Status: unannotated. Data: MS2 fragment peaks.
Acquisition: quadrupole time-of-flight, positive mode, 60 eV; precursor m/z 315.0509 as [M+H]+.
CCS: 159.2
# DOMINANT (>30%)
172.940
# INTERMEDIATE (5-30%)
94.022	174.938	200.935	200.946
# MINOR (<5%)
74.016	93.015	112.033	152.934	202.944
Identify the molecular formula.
C13H16BrFN2O
Functional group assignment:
amide; primary amine; benzene ring; piperidine; aryl fluoride; aryl bromide
What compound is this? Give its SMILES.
NCC1CCN(C(=O)c2cc(F)ccc2Br)CC1
Best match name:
1-[1-(2-bromo-5-fluorobenzoyl)piperidin-4-yl]methanamine
